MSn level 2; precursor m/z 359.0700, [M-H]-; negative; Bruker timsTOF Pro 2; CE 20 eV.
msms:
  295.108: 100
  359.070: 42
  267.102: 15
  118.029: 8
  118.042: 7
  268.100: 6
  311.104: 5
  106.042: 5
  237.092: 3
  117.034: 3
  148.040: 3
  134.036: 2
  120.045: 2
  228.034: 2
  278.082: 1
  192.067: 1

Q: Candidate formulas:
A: C17H16N2O5S (-2.0 ppm), C23H11F3O (+3.0 ppm), C21H8N6O (+3.7 ppm), C13H19ClF2O7 (-4.1 ppm), C13H23F2O3PS2 (-6.0 ppm); 138 CHNOPSFCl formulas within 10 ppm
Q: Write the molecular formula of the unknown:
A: C17H16N2O5S
Q: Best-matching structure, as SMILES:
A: CC(NS(=O)(=O)Cc1noc2ccccc12)c1ccc2c(c1)OCO2
